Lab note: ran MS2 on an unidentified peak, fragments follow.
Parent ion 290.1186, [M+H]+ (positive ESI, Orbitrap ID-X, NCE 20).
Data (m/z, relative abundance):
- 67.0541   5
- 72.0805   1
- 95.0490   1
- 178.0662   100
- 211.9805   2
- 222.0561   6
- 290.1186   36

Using [M+H]+, the arithmetic 290.1186 - 1.0073 gives 289.1113 Da for M.
Accurate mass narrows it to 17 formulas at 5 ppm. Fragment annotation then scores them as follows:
C16H16FNO3 -0.3 ppm, 98%
C7H18F2N5O3P -0.7 ppm, 97%
C10H17FN5O2P +3.2 ppm, 98%
C9H13F2N7O2 +5.0 ppm, 93%
Result: C16H16FNO3 (-0.3 ppm, RDBE 9). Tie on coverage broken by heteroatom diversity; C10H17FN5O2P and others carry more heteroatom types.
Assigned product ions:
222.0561 C11H9FNO3+, loss of C5H8
178.0662 C10H9FNO+, loss of C6H8O2
67.0541 C5H7+, loss of C11H10FNO3
Everything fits O=C(C1CC=CC1)N1CCc2c(F)ccc(C(=O)O)c2C1, a C16H16FNO3 molecule.
